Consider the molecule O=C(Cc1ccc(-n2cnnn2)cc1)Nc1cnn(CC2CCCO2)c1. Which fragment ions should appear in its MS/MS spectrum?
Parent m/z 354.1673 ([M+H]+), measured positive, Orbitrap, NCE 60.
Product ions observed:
s > 30 % | 43.0177 [C2H3O+],67.0538 [C5H7+],131.0599 [C8H7N2+]
m 5–30 % | 41.0384 [C3H5+],55.0540 [C4H7+],57.0444,57.0696 [C4H9+],65.0382 [C5H5+],84.0552 [C3H6N3+],85.0644 [C5H9O+]
w ≤ 5 % | 57.0332 [C3H5O+],69.0443 [C3H5N2+],96.0553 [C4H6N3+],104.0490 [C7H6N+]
